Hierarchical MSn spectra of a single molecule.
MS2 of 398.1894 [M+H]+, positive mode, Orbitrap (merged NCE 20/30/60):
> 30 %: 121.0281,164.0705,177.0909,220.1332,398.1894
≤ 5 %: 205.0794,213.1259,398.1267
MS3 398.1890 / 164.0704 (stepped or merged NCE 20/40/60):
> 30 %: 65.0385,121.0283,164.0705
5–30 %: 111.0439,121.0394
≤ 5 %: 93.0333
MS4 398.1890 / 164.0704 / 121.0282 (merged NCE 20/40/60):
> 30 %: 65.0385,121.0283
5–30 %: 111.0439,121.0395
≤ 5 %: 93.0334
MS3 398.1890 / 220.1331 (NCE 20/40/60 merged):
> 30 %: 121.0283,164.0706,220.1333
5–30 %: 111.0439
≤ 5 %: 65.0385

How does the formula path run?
C22H28N3O2S+, minus C13H18N2S gives C9H10NO2+, minus C2H5N gives C7H5O2+
C22H28N3O2S+, minus C9H10N2S gives C13H18NO2+
1. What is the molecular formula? C22H27N3O2S
2. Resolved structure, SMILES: c1cc(OCCCC)ccc1C(=O)NCCn1nc(C)c(-c2ccsc2)c1C
